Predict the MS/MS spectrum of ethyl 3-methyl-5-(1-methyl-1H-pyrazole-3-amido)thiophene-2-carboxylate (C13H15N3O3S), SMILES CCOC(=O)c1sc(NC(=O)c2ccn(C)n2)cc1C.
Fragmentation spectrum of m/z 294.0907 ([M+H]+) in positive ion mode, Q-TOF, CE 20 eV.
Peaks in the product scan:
LARGE: 109.040 [C5H5N2O+]. MEDIUM: 140.017 [C6H6NOS+]	222.070 [C10H12N3OS+]	294.092 [C13H16N3O3S+]. SMALL: 204.060 [C10H10N3S+]	221.063	248.049 [C11H10N3O2S+]	266.060 [C11H12N3O3S+].
CCS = 167.0
